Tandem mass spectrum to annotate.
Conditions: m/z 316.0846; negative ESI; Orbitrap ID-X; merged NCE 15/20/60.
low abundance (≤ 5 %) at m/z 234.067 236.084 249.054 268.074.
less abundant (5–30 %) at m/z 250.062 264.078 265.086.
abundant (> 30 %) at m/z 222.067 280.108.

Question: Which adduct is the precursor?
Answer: [M+Cl]-
Question: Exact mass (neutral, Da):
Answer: 281.1164
Question: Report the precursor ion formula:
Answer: C16H15ClN3O2-
Question: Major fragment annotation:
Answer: 280.108 C16H14N3O2-, 265.086 C15H11N3O2-, 264.078 C15H10N3O2-, 250.062 C14H8N3O2-, 222.067 C13H8N3O-
Question: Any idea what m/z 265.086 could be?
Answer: C15H11N3O2-
Question: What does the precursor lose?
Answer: ClH (hydrogen chloride) to 280.108
Question: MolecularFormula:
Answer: C16H15N3O2
Question: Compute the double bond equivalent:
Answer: 11
Question: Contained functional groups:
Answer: methoxy; aniline nitrogen; benzene ring; pyrimidine
Question: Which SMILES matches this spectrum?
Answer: N(c1ccccc1)c1ncnc2cc(OC)c(OC)cc12
